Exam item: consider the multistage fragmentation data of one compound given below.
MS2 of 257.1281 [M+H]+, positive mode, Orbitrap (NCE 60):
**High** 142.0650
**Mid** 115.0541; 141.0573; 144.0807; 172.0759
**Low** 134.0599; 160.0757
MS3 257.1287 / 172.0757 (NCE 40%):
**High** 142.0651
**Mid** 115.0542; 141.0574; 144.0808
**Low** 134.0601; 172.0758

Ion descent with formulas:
C15H17N2O2+, minus C4H7NO gives C11H10NO+
1. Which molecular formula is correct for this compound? C15H16N2O2
2. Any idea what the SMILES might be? COc1ccc2cccnc2c1CNC(=O)C1CC1
